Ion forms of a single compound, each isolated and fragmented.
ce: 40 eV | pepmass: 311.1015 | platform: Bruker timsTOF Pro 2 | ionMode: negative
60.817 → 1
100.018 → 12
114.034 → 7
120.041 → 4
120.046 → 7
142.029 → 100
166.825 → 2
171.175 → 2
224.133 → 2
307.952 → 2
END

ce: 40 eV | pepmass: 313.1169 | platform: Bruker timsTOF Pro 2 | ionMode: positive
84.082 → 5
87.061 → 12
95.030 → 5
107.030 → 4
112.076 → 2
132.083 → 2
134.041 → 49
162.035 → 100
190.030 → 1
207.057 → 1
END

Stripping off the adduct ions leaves 312.1088 from 311.1015 as [M-H]-, 312.1096 from 313.1169 as [M+H]+.
Identify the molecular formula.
C15H15F3N2O2
Major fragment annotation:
from the [M-H]- precursor, 142.029 C9H4NO-; 120.041 C5H6F2O-; 114.034 C8H4N-
Give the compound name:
N-(3,3-difluoro-2-methylbutan-2-yl)-3-(4-fluorophenyl)-1,2-oxazole-5-carboxamide
Suggested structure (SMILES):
c1c(-c2ccc(F)cc2)noc1C(=O)NC(C)(C)C(C)(F)F
